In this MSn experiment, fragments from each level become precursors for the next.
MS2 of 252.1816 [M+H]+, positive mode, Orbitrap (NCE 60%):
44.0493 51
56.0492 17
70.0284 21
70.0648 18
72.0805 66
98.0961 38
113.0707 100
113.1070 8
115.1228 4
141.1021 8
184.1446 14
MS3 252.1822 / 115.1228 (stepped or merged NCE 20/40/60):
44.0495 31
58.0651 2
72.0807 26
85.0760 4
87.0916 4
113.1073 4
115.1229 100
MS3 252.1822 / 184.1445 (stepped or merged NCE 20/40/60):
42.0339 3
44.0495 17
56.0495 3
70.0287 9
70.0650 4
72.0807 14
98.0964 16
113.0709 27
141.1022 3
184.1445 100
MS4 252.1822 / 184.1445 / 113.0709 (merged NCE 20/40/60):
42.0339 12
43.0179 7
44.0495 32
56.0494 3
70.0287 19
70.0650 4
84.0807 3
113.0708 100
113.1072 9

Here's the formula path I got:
C12H22N5O+, minus C6H7N3O gives C6H15N2+
C12H22N5O+, minus C3H4N2 gives C9H18N3O+, minus C4H9N gives C5H9N2O+
So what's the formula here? C12H21N5O. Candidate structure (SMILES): CCN1CCN(C(=O)NCCn2ccnc2)CC1.
